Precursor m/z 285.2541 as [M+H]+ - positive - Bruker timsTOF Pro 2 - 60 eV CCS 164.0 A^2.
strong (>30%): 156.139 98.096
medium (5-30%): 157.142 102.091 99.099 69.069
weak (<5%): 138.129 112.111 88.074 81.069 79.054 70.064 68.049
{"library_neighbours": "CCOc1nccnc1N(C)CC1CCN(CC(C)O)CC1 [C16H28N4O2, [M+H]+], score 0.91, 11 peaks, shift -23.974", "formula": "C16H32N2O2", "fragments": "156.139 C9H18NO+, 138.129 C9H16N+, 102.091 C5H12NO+, 98.096 C6H12N+, 70.064 C4H8N+, 69.069 C5H9+", "smiles": "CC(O)CN1CCC(CN(C)CC2CCCCO2)CC1", "name": "1-[4-({methyl[(oxan-2-yl)methyl]amino}methyl)piperidin-1-yl]propan-2-ol"}
